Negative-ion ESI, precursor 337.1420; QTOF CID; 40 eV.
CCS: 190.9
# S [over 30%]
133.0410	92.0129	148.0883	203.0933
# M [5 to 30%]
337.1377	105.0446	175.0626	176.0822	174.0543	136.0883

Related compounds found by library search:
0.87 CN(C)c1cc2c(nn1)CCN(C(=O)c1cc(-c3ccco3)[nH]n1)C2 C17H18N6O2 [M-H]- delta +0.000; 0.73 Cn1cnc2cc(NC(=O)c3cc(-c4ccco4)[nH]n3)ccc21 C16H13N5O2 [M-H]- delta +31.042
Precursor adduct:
[M-H]-
From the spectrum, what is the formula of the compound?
C17H18N6O2
Precursor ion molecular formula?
C17H17N6O2-
Tentative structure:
CCNc1cc2c(nn1)CCN(C(=O)c1cc(-c3ccco3)[nH]n1)C2
